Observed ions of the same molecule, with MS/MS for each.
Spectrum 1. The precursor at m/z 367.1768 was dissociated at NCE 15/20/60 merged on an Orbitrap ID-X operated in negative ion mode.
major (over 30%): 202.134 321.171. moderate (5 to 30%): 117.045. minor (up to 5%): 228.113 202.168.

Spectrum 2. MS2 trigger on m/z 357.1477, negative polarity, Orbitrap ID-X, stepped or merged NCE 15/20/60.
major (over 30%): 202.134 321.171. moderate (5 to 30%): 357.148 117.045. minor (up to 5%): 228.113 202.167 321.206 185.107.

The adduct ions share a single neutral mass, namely 322.1786 from 367.1768 as [M+HCOO]-, 322.1783 from 357.1477 as [M+Cl]-.
1. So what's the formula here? C19H22N4O
2. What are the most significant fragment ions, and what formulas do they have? from the [M+HCOO]- precursor, 321.171 C19H21N4O-; 202.134 C12H16N3-; 117.045 C7H5N2-
3. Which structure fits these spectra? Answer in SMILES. c1ccccc1NC(=O)NC(c1nc2ccccc2[nH]1)C(C)CC
